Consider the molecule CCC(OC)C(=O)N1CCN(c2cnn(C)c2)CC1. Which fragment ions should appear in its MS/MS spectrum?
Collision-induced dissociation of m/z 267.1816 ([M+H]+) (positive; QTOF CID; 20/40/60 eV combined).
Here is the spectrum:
73.066 (24) "C4H9O+", 98.097 (12) "C6H12N+", 108.056 (10) "C5H6N3+", 110.072 (6) "C5H8N3+", 124.088 (15) "C6H10N3+", 136.088 (7) "C7H10N3+", 165.114 (14) "C8H13N4+", 167.130 (100) "C8H15N4+", 193.109 (12) "C9H13N4O+", 207.161 (85) "C11H19N4+", 235.157 (8) "C12H19N4O+", 267.182 (57) "C13H23N4O2+"
